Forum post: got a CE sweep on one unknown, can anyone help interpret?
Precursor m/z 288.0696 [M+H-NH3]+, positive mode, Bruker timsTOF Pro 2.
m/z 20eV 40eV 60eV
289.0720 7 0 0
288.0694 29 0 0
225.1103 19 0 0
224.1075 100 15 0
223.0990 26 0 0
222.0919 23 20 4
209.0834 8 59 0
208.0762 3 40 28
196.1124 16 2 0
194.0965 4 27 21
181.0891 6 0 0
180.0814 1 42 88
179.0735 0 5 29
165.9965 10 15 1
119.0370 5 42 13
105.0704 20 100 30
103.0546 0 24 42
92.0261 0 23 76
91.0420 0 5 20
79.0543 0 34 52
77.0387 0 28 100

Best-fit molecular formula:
C15H16N2O3S
Candidate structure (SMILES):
c1(C)ccc(C)c(S(=O)(=O)Nc2ccccc2C(N)=O)c1
